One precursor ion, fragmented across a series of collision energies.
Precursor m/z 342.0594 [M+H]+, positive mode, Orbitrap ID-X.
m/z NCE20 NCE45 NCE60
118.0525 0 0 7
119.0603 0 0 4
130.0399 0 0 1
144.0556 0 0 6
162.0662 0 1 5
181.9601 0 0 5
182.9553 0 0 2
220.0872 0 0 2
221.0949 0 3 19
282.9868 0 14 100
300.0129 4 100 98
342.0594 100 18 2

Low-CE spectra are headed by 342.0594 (C17H17BrN3+); high-CE spectra are headed by 282.9868 (C14H8BrN2+).
formula: C17H16BrN3
smiles: CC(C)Nc1nc(-c2ccc(Br)cc2)nc2ccccc12
